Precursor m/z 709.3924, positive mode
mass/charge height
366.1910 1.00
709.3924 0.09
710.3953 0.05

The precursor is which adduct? [2M+Na]+
Determine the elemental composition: C18H25N5O2
Which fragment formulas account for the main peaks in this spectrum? 366.1910 C18H25N5NaO2+
Instrument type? Bruker timsTOF Pro 2
Energy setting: 20 eV
CCS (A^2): 258.9
